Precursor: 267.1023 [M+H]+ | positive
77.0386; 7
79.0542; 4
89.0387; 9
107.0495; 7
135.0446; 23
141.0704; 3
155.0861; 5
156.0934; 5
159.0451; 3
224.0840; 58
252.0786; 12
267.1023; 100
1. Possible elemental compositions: C17H14O3 (+2.7 ppm), C7H12F2N6O3 (+4.2 ppm), C9H18N2O5S (+5.2 ppm); 25 CHNOPSFCl formulas within 10 ppm
2. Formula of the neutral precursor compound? C17H14O3
3. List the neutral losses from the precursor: CH3 (a methyl radical) to 252.0786
4. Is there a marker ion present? 77.0386 = phenyl
5. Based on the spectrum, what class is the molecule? Phenylpropanoids and polyketides > Flavonoids
6. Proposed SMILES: COc1ccc(-c2cc(=O)c3cc(C)ccc3o2)cc1
7. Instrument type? Bruker timsTOF Pro 2
8. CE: 20/40/60 eV combined
9. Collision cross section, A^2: 157.8
